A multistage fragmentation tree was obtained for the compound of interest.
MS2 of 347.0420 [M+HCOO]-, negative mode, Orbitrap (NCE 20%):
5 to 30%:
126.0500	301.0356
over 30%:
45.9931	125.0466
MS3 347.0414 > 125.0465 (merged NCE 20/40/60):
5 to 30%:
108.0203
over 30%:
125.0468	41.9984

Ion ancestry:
C9H8F5N4O5- -(C5H3F5O4)-> C4H5N4O-
formula	C8H7F5N4O3
smiles	O=C(Cn1ccnc1[N+](=O)[O-])NCC(F)(F)C(F)(F)F
name	EF-5
